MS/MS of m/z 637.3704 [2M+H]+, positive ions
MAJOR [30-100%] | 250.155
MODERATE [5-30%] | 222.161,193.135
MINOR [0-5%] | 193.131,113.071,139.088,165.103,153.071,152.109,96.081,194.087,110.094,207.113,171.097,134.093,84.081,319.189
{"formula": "C15H22N6O2", "fragments": "250.155 C13H20N3O2+, 222.161 C12H20N3O+", "smiles": "Cn1c(CN2CCCCC2Cn2cncn2)cc(=O)n(C)c1=O", "instrument": "Bruker timsTOF Pro 2", "collision_energy": "60 eV", "ccs": "242.1"}
